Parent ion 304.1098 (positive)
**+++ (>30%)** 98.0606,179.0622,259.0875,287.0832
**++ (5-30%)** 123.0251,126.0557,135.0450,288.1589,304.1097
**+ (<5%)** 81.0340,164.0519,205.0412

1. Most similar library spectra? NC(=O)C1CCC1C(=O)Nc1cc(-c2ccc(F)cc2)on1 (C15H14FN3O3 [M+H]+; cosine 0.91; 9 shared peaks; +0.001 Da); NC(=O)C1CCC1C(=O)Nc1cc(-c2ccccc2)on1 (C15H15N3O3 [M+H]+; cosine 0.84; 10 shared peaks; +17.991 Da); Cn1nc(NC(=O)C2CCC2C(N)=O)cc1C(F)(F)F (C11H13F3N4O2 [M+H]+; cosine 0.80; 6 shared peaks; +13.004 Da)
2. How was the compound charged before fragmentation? [M+H]+
3. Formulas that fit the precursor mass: C15H14FN3O3 (+2.0 ppm), C18H13N3O2 (+5.8 ppm), C10H20F2NO5P (-7.2 ppm); 47 CHNOPSFCl formulas within 10 ppm
4. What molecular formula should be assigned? C15H14FN3O3
5. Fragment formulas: 287.0832 C15H12FN2O3+, 259.0875 C14H12FN2O2+, 179.0622 C9H8FN2O+, 98.0606 C5H8NO+
6. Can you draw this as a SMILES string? NC(=O)C1CCC1C(=O)Nc1cc(-c2cccc(F)c2)on1
7. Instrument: Bruker timsTOF Pro 2
8. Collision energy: 20 eV
9. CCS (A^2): 168.9
